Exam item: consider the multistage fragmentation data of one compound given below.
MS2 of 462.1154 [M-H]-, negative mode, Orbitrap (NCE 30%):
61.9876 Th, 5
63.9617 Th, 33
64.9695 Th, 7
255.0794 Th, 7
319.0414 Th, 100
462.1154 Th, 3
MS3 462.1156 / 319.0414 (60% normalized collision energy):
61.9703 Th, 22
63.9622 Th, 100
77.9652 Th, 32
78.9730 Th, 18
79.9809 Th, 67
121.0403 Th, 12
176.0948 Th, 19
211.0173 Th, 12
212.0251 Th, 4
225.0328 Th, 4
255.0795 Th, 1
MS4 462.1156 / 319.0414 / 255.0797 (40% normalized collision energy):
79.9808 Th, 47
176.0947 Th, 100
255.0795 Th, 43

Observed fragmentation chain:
C21H24N3O5S2-, minus C10H9N gives C11H15N2O5S2-, minus O2S gives C11H15N2O3S-
1. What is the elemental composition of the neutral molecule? C21H25N3O5S2
2. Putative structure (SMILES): COc1ccc(N2CCCCS2(=O)=O)cc1S(=O)(=O)NCCc1c[nH]c2ccccc12
